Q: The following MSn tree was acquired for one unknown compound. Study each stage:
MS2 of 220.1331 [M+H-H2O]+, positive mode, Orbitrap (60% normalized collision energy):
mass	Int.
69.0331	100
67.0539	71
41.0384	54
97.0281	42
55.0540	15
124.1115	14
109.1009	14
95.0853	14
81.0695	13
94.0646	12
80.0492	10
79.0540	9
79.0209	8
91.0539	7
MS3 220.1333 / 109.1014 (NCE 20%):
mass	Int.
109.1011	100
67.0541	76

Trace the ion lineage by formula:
C13H18NO2+, minus C5H5NO2 gives C8H13+
What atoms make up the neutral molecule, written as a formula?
C13H19NO3
Compound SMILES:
O=C(O)C1(C(=O)N2CC3CCCCC3C2)CC1
